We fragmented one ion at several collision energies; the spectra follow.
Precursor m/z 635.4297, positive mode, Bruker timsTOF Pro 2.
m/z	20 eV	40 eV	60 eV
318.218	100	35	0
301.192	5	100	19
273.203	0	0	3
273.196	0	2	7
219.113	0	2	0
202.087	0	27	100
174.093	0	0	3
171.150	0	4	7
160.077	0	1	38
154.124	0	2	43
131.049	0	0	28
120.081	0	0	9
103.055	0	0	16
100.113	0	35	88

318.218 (C18H28N3O2+) is most intense at low collision energy but is overtaken by 202.087 (C12H12NO2+) at high collision energy.
Ion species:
[2M+H]+
Interpreted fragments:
318.218 C18H28N3O2+; 301.192 C18H25N2O2+; 202.087 C12H12NO2+; 160.077 C10H10NO+; 154.124 C9H16NO+; 131.049 C9H7O+; 103.055 C8H7+; 100.113 C6H14N+
Which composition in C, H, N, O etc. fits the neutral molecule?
C18H27N3O2
Write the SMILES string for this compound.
CC1CCCN(C(=O)CCNC(=O)C(C)(N)c2ccccc2)C1
Identify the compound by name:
2-amino-N-[3-(3-methylpiperidin-1-yl)-3-oxopropyl]-2-phenylpropanamide
